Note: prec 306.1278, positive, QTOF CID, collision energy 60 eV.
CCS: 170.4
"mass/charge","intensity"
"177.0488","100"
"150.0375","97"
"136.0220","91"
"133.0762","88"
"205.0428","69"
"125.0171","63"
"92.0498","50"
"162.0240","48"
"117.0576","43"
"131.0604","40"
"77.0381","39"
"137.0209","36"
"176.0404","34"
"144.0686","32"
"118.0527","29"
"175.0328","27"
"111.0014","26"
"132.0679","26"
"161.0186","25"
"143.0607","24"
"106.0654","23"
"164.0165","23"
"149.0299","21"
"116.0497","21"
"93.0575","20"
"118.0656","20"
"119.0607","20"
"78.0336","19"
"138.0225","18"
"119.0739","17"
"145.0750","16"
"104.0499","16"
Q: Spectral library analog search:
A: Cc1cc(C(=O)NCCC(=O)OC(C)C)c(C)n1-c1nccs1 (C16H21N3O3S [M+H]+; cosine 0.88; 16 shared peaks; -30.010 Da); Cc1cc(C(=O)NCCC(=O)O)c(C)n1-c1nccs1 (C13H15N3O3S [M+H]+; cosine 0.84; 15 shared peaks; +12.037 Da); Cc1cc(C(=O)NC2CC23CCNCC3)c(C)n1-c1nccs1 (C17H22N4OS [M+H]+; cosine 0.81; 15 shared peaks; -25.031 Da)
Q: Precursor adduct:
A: [M+H]+
Q: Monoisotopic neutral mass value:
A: 305.1198
Q: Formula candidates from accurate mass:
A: C12H20FN3O3S (-1.4 ppm), C15H19N3O2S (+2.4 ppm), C7H15F4N7O2 (-5.9 ppm), C10H19F4N3OS (+6.6 ppm); 39 CHNOPSFCl formulas within 10 ppm
Q: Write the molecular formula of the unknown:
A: C15H19N3O2S
Q: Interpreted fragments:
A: 205.0428 C10H9N2OS+, 177.0488 C9H9N2S+, 162.0240 C8H6N2S+, 133.0762 C8H9N2+, 92.0498 C6H6N+
Q: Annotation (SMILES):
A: Cc1cc(C(=O)N(CCO)C2CC2)c(C)n1-c1nccs1
Q: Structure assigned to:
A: N-cyclopropyl-N-(2-hydroxyethyl)-2,5-dimethyl-1-(1,3-thiazol-2-yl)-1H-pyrrole-3-carboxamide
